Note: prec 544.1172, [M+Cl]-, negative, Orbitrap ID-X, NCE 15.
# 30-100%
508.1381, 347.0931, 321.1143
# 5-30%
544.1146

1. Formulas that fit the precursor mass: C21H25F2N7O2S2 (-0.2 ppm), C26H19F4N5O2 (+0.6 ppm), C18H38Cl2N3O3PS2 (+1.7 ppm), C20H30Cl2F5N3S (+4.0 ppm); 199 CHNOPSFCl formulas within 5 ppm
2. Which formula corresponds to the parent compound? C26H19F4N5O2
3. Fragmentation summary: 508.1381 C26H18F4N5O2-
4. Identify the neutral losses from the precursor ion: ClH (hydrogen chloride) to 508.1381
5. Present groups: lactam; urea; benzene ring; imidazole; trifluoromethyl; aryl fluoride
6. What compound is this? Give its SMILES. Cc1cnc(-c2ccc(-c3ccc(NC(=O)Nc4cccc(C(F)(F)F)c4)cc3F)c3c2C(=O)NC3)[nH]1
